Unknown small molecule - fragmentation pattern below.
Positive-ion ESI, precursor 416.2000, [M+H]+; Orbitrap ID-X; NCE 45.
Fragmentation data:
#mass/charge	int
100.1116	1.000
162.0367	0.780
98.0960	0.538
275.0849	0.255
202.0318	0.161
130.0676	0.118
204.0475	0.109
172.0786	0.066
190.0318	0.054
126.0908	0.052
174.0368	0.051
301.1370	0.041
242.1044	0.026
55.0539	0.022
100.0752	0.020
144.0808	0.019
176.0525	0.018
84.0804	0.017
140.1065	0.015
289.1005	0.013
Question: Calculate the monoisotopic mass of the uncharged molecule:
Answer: 415.1930
Question: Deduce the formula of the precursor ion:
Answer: C22H30N3O3S+
Question: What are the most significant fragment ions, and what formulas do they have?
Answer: 275.0849 C14H15N2O2S+; 202.0318 C11H8NOS+; 162.0367 C9H8NS+; 100.1116 C6H14N+; 98.0960 C6H12N+
Question: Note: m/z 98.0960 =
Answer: C6H12N+
Question: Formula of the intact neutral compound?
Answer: C22H29N3O3S
Question: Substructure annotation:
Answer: amide, thioether, benzene ring, indole, morpholine
Question: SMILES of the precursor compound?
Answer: C1CCCCN(C(=O)CSc2cn(CC(=O)N3CCOCC3)c3ccccc23)C1
